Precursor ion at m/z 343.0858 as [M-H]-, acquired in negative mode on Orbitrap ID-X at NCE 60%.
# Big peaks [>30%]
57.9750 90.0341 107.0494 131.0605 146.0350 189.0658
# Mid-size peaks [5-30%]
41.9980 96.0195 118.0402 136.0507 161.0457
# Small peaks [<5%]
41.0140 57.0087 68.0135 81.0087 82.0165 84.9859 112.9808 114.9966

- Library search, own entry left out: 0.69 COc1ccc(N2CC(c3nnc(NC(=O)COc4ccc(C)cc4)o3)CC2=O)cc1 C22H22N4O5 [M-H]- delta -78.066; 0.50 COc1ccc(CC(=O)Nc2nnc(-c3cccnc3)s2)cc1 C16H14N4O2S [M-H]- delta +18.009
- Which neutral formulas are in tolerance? C11H16F4N4O2S (+0.2 ppm), C16H13FN4O4 (+2.9 ppm), C16H16N4O3S (-3.6 ppm), C14H10F2N8O (-4.3 ppm); 45 CHNOPSFCl formulas within 5 ppm
- Predicted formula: C16H16N4O3S
- Notable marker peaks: 41.9980 = cyanate
- Which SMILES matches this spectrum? Cc1cccc(OCC(=O)NC(=S)NNC(=O)c2ccncc2)c1
- Substance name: N-[(2-isonicotinoylhydrazino)carbothioyl]-2-(3-methylphenoxy)acetamide
